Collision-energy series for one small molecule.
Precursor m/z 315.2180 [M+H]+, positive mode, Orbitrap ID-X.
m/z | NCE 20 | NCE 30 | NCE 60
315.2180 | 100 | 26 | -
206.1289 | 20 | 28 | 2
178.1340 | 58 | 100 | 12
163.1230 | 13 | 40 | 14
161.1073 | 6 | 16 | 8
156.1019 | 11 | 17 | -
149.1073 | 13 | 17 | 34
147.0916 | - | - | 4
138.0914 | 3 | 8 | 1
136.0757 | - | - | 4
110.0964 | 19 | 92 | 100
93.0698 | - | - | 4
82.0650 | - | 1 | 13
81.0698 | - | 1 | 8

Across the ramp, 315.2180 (C18H27N4O+) is the base peak at the low end and 110.0964 (C7H12N+) at the high end.
Q: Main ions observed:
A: 206.1289 C11H16N3O+; 178.1340 C10H16N3+; 163.1230 C10H15N2+; 161.1073 C10H13N2+; 149.1073 C9H13N2+; 110.0964 C7H12N+; 82.0650 C5H8N+
Q: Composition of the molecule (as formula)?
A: C18H26N4O
Q: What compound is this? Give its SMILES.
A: CN(C)c1nccc2c1CN(C(=O)C13CCCC1NCC3)CC2
